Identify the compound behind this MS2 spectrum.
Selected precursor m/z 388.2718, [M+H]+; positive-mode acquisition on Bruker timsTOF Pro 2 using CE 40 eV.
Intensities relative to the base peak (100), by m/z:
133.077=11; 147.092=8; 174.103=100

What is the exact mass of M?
387.2634
Write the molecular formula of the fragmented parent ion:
C21H34N5O2+
Which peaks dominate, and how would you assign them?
174.103 C10H12N3+, 147.092 C9H11N2+
Can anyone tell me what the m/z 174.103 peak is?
C10H12N3+
Identify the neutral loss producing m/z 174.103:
C11H22N2O2
Composition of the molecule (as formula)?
C21H33N5O2
Double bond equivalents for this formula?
8
Predicted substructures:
secondary amine, tertiary amine, morpholine, pyrazole, pyrimidine
Inferred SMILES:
C(C)(NCC1(N2CCOCC2)CC(OCC)C1)c1cnc2cc(C)nn2c1C
